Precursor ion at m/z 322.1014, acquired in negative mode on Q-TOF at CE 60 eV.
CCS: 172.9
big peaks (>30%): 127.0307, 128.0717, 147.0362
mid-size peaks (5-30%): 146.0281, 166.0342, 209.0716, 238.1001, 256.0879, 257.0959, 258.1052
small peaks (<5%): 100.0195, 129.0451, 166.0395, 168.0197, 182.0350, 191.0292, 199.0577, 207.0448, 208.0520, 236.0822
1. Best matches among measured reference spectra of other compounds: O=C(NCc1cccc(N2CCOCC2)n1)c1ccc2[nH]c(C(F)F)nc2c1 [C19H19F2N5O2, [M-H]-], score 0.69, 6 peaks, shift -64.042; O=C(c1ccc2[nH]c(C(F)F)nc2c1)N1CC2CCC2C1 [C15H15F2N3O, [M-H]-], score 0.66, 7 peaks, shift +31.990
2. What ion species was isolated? [M-H]-
3. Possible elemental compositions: C15H15F2N3O3 (+1.6 ppm), C7H20ClF2N7OS (-6.1 ppm), C8H20F3N5OS2 (+7.9 ppm); 56 CHNOPSFCl formulas within 10 ppm
4. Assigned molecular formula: C15H15F2N3O3
5. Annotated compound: 1-[2-(difluoromethyl)-1H-1,3-benzodiazole-5-carbonyl]piperidine-2-carboxylic acid
6. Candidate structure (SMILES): N1(C(=O)c2ccc3[nH]c(C(F)F)nc3c2)CCCCC1C(=O)O
